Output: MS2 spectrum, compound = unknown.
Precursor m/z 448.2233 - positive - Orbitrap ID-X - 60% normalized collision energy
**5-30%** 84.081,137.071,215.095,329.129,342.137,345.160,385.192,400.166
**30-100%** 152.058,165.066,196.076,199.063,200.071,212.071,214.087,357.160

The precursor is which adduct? [M+H]+. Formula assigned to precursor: C26H30N3O4+. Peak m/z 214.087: C13H12NO2+. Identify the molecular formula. C26H29N3O4. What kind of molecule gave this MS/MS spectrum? 1-benzopyrans. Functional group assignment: lactam; alcohol; benzene ring; piperazine; pyrrolidine. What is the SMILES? CC1(C)C=Cc2c(ccc3c2N=C2C3(O)CC34NC(=O)C5(CCCN5C3=O)CC4C2(C)C)O1. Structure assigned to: Taichunamide H.
